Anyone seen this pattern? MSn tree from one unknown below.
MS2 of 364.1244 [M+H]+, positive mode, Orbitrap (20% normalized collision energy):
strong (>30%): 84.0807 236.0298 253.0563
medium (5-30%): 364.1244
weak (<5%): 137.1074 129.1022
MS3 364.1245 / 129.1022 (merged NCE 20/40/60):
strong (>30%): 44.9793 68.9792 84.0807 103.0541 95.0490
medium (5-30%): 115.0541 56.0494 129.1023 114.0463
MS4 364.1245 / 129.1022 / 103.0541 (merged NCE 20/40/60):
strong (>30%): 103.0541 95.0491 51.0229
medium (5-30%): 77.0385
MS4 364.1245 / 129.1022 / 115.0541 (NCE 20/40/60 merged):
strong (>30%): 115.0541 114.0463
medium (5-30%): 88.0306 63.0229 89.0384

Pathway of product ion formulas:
C18H23ClN3OS+, minus C12H10ClNS gives C6H13N2O+
What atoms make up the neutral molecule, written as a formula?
C18H22ClN3OS
Structure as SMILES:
CC(NC(=O)C1CCCCN1)c1nc(-c2ccc(Cl)cc2)c(C)s1
